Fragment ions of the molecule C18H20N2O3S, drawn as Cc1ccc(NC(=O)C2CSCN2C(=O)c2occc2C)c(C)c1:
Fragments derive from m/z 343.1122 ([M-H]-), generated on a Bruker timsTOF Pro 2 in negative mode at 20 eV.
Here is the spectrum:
Dominant (30-100%): [206.065 [C11H12NOS-],343.112 [C18H19N2O3S-]]
Intermediate (5-30%): [164.036 [C8H6NO3-],228.102,297.124 [C17H17N2O3-]]
Minor (0-5%): [141.001,150.057 [C8H8NO2-]]
